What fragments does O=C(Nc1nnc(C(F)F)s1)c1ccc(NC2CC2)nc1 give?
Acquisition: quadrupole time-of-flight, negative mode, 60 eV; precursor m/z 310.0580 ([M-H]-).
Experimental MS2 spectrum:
[116.026, 74]; [117.033, 38]; [142.041, 28] C8H4N3-; [159.031, 33]; [160.039, 69]; [173.047, 61]; [185.047, 100]; [201.079, 56]
